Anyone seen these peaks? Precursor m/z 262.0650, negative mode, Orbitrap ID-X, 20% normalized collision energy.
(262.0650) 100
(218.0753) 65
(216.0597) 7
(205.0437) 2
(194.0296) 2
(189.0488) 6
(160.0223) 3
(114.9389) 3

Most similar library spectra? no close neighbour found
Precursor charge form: [M-H]-
What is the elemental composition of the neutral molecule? C12H13N3O2S
Which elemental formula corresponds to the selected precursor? C12H12N3O2S-
Give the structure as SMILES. O=C(O)CNc1ncnc2sc3c(c12)CCCC3
